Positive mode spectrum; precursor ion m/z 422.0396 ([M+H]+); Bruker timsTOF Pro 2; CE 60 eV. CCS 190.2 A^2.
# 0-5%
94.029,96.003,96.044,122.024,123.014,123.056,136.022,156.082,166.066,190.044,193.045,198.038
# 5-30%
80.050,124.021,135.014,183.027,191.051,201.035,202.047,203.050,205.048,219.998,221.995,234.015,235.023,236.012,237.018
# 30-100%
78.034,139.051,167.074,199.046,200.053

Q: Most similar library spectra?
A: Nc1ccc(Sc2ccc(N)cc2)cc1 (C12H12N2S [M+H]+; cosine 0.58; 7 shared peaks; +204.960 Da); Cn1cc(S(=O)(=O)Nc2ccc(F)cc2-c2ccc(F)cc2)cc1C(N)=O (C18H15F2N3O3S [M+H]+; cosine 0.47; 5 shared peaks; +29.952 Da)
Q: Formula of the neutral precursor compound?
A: C18H16ClN3O3S2
Q: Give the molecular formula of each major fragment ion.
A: 200.053 C12H10NS+, 124.021 C6H6NS+, 78.034 C5H4N+
Q: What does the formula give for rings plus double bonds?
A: 12
Q: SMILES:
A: Cn1cc(S(=O)(=O)Nc2ccccc2Sc2ccc(Cl)cc2)cc1C(N)=O
